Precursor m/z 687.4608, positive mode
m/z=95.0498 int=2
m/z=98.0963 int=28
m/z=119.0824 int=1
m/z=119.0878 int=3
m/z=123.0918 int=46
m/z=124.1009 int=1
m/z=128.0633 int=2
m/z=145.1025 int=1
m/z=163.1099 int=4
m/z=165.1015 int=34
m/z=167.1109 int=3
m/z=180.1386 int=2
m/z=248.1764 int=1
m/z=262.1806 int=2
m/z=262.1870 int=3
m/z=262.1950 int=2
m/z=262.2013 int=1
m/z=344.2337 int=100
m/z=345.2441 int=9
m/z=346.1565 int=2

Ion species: [2M+H]+. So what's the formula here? C20H29N3O2. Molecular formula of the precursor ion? C40H59N6O4+. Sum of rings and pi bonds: 8. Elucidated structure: Cc1ccc(C2CCCCCN2C(=O)CCc2c(C)nn(C)c2C)o1. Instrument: Bruker timsTOF Pro 2. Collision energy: 60 eV. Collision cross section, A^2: 267.7.
